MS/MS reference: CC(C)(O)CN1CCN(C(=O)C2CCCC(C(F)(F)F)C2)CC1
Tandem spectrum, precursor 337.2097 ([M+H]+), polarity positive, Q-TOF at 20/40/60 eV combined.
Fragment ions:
#Product m/z | Height | ion
337.2104 | 100 | C16H28F3N2O2+
319.1995 | 40 | C16H26F3N2O+
131.0671 | 39 | C7H9F2+
141.1392 | 30 | C8H17N2+
111.0607 | 28 | C7H8F+
248.1259 | 20 | C12H17F3NO+
109.0451 | 14 | C7H6F+
151.0733 | 12 | C7H10F3+
CCS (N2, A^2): 184.9
